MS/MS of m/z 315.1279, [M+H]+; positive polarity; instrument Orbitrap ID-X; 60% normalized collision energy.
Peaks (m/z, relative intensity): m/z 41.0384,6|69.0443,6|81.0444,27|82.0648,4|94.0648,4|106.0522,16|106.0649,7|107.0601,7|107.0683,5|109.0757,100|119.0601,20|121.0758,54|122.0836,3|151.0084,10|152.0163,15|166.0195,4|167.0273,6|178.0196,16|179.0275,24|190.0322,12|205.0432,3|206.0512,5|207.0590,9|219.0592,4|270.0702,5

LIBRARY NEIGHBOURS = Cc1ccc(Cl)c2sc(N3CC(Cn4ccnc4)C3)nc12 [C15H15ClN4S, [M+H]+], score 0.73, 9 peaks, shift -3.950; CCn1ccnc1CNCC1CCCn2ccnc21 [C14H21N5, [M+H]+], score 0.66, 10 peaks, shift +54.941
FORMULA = C16H18N4OS
PRECURSOR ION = C16H19N4OS+
FRAGMENTS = 179.0275 C8H7N2OS+; 178.0196 C8H6N2OS+; 152.0163 C7H6NOS+; 121.0758 C7H9N2+; 119.0601 C7H7N2+; 109.0757 C6H9N2+; 106.0522 C6H6N2+; 81.0444 C4H5N2+
RDBE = 10
SMILES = CCOc1ccc2nc(N3CC(Cn4ccnc4)C3)sc2c1
